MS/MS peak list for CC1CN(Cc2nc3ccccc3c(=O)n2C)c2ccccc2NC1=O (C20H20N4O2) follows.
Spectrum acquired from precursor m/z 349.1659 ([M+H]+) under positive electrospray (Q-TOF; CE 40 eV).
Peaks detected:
```
69.0337 ... 3 "C4H5O+"
92.0503 ... 3 "C6H6N+"
119.0609 ... 9 "C7H7N2+"
130.0295 ... 3 "C8H4NO+"
132.0449 ... 12 "C8H6NO+"
133.0766 ... 100 "C8H9N2+"
143.0608 ... 6 "C9H7N2+"
144.0449 ... 11 "C9H6NO+"
145.0766 ... 2 "C9H9N2+"
158.0845 ... 3 "C10H10N2+"
159.0915 ... 2 "C10H11N2+"
161.0715 ... 18 "C9H9N2O+"
171.0922 ... 28 "C11H11N2+"
173.0714 ... 10 "C10H9N2O+"
175.0871 ... 2 "C10H11N2O+"
189.1030 ... 18 "C11H13N2O+"
213.1026 ... 2 "C13H13N2O+"
300.1137 ... 7 "C19H14N3O+"
331.1561 ... 27 "C20H19N4O+"
```
CCS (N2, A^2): 181.1
